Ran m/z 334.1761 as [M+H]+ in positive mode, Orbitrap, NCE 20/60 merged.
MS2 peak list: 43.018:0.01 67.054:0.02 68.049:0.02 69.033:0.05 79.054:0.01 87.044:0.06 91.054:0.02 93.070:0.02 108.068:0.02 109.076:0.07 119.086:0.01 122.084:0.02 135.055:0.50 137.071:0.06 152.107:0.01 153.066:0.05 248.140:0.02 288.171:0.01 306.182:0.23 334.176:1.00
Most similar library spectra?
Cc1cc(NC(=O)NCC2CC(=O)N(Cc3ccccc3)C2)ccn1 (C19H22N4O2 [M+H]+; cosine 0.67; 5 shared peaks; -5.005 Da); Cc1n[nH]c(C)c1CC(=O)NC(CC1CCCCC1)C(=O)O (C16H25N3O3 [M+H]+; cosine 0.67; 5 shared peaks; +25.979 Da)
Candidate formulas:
C17H23N3O4 (-0.1 ppm), C15H25F2N3OS (+0.6 ppm), C10H23N9O2S (-2.2 ppm), C14H24FN3O5 (-3.5 ppm), C10H20F5N7 (-3.6 ppm); 17 CHNOPSFCl formulas within 5 ppm
Give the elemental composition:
C17H23N3O4
What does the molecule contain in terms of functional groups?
carboxylic acid, amide, piperidine, imidazole
Write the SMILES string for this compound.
O=C(O)C1CCC(C2CCN(C(=O)c3cnc4n3CCC4)CC2)O1
